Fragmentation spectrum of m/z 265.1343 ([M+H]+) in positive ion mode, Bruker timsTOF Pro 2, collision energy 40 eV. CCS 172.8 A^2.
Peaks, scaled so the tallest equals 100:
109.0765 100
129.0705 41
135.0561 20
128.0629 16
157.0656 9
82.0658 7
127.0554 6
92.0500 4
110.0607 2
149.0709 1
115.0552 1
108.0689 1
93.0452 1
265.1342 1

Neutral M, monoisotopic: 264.1263
What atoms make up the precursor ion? C17H17N2O+
What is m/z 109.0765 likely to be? C6H9N2+
What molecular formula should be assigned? C17H16N2O
Compound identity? N-(5-methylpyridin-3-yl)-1H,1aH,6H,6aH-cyclopropa[a]indene-1-carboxamide
Output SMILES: Cc1cncc(NC(=O)C2C3Cc4ccccc4C32)c1
